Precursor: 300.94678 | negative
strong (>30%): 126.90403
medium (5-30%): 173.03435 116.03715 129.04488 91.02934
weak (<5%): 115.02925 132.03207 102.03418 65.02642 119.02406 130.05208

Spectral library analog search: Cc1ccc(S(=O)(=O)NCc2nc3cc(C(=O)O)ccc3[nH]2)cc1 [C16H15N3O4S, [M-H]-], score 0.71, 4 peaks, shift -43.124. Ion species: [M-H]-. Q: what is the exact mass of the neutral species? 301.9552. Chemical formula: C9H7IN2O2. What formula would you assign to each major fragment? 173.03435 C9H5N2O2-; 129.04488 C8H5N2-; 126.90403 I-; 116.03715 C7H4N2-; 115.02925 C7H3N2-. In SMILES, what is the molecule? COC(=O)c1cc2[nH]ncc2cc1I. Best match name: Methyl 5-iodo-1H-indazole-6-carboxylate. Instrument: Orbitrap ID-X. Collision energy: NCE 60.
